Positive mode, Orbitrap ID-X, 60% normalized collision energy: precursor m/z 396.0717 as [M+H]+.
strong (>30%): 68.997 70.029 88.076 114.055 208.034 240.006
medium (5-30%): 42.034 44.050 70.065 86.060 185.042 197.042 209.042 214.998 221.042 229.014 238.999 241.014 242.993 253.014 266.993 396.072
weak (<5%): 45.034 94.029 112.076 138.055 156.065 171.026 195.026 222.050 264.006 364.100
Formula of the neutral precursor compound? C21H17NO3S2. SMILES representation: c1ccc2c(c1-c1cc(=O)cc(N3CCOCC3)o1)Sc1ccccc1S2.
